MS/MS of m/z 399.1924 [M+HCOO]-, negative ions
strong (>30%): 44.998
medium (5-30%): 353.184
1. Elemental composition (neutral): C21H26N2O3
2. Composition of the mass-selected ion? C22H27N2O5-
3. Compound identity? .beta.-Yohimbine
4. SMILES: COC(=O)C1C(O)CCC2CN3CCc4c([nH]c5ccccc45)C3CC21
5. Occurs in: Catharanthus roseus, Rauvolfia serpentina, Uncaria callophylla and 35 more
6. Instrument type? Orbitrap ID-X
7. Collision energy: NCE 20
